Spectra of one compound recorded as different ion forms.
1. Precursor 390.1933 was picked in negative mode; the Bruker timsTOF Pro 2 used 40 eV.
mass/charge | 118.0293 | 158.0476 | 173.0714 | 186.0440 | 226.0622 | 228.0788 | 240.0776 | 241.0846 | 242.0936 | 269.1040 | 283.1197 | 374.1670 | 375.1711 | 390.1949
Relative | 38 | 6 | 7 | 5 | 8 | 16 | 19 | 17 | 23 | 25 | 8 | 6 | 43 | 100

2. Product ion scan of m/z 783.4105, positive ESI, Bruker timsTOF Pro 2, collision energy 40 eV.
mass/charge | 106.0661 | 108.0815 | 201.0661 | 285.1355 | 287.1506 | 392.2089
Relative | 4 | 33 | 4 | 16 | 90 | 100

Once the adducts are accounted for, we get 391.2006 from 390.1933 as [M-H]-, 391.2016 from 783.4105 as [2M+H]+.
Deduce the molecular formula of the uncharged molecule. C22H25N5O2
For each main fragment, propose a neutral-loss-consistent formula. from the [M-H]- precursor, 375.1711 C21H21N5O2-; 269.1040 C14H13N4O2-; 242.0936 C13H12N3O2-; 241.0846 C13H11N3O2-; 240.0776 C13H10N3O2-
Report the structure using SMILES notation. COc1ccccc1-c1cc(C(=O)N2CCN(C(C)c3cccnc3)CC2)[nH]n1
State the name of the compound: 1-[3-(2-methoxyphenyl)-1H-pyrazole-5-carbonyl]-4-[1-(pyridin-3-yl)ethyl]piperazine
